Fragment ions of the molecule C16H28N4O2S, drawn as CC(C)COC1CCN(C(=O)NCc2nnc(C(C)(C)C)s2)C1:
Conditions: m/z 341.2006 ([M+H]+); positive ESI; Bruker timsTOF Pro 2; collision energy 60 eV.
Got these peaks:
High: 77.0391; 91.0547; 93.0706 [C7H9+]; 99.0271; 112.0341; 127.0581
Mid: 70.0656 [C4H8N+]; 79.0550 [C6H7+]; 81.0708 [C6H9+]; 85.0106; 97.0109; 99.0018 [C3H3N2S+]; 111.0272; 142.0077 [C4H4N3OS+]; 144.1389 [C8H18NO+]; 155.0645 [C7H11N2S+]; 198.0698 [C8H12N3OS+]
Low: 86.0242; 87.0021 [C2H3N2S+]; 114.0541 [C5H8NO2+]
